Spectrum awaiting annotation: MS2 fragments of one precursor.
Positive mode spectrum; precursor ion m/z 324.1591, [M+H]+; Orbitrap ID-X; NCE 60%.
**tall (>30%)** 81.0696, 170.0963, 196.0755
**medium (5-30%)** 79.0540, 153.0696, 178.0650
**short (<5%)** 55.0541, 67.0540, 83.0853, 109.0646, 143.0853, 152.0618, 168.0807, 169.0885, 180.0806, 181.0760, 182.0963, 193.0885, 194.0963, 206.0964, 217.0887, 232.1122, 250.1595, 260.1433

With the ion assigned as [M+H]+, the free molecule has mass 324.1591 - 1.0073 = 323.1518.
18 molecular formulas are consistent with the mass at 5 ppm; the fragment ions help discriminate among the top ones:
C10H19F2N7O3 +0.2 ppm, 95%
C20H21NO3 -1.0 ppm, 100%
C11H23FN5O3P -1.3 ppm, 97%
C12H23ClFN5O2 -1.9 ppm, 68%
C20H21NO3 was retained as the molecular formula: -1.0 ppm, RDBE 11, best fragment agreement.
Fragment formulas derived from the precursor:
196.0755 C13H10NO+, loss of C7H12O2
178.0650 C13H8N+, loss of C7H14O3
170.0963 C12H12N+, loss of C8H10O3
153.0696 C12H9+, loss of C8H13NO3
81.0696 C6H9+, loss of C14H13NO3
Solution: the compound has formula C20H21NO3 and SMILES c1cccc(-c2ccccc2NC(=O)C2CCCCC2C(=O)O)c1.
